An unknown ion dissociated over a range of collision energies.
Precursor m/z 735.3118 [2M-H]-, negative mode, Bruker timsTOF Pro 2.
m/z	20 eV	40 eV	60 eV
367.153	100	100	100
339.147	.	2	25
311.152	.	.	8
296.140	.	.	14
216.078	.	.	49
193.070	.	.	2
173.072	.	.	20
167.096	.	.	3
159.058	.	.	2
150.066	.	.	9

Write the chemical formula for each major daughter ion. 367.153 C18H19N6O3-, 216.078 C11H10N3O2-, 173.072 C10H9N2O-
Molecular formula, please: C18H20N6O3
Canonical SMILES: COc1cccc(-c2cc(C(=O)N3CCCC(c4nc(=O)[nH][nH]4)C3)[nH]n2)c1
